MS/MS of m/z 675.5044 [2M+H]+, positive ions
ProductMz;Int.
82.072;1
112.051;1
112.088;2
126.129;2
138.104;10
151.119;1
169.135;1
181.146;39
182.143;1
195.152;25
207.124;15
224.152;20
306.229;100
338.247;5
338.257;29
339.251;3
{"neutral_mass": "337.2478", "formula": "C17H31N5O2", "fragments": "338.257 C17H32N5O2+, 306.229 C16H28N5O+, 181.146 C9H17N4+", "smiles": "C(C)C(CC)(CNC(=O)N1CCn2c(C(C)C)nnc2C1C)OC", "instrument": "Bruker timsTOF Pro 2", "collision_energy": "60 eV", "ccs": "270.1"}
